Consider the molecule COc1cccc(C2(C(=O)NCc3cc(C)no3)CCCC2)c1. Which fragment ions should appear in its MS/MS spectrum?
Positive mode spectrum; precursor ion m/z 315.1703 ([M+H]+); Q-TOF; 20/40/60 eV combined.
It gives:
         #        质荷比       相对强度         归属
         1     67.055         61      C5H7+
         2     77.039         43      C6H5+
         3     91.054        149      C7H7+
         4     96.045         41    C5H6NO+
         5    113.071         67   C5H9N2O+
         6    121.065        940     C8H9O+
         7    175.112        999   C12H15O+
         8    315.171         80 C18H23N2O3+
CCS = 177.9
